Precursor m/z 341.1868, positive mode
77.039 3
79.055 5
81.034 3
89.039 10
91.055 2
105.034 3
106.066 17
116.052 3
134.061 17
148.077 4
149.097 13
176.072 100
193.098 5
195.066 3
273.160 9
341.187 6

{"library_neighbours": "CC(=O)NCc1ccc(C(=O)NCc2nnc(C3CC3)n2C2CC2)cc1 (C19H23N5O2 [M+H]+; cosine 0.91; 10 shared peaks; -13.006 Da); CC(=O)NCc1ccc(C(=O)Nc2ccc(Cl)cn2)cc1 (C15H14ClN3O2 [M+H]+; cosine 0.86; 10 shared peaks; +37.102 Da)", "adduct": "[M+H]+", "candidate_formulas": "C13H30ClN4O2P (+0.1 ppm), C20H24N2O3 (+2.4 ppm), C14H26F2N2O5 (-4.3 ppm), C15H25ClN6O (+5.0 ppm); 41 CHNOPSFCl formulas within 10 ppm", "formula": "C20H24N2O3", "fragments": "273.160 C16H21N2O2+, 193.098 C10H13N2O2+, 176.072 C10H10NO2+, 149.097 C10H13O+, 134.061 C8H8NO+, 106.066 C7H8N+, 89.039 C7H5+, 79.055 C6H7+", "diagnostic_ions": "77.039 = phenyl", "smiles": "CC(=O)NCc1ccc(C(=O)N2CCC(C)CC2c2ccco2)cc1", "name": "N-({4-[2-(furan-2-yl)-4-methylpiperidine-1-carbonyl]phenyl}methyl)acetamide", "instrument": "Bruker timsTOF Pro 2", "collision_energy": "20/40/60 eV combined", "ccs": "186.2"}
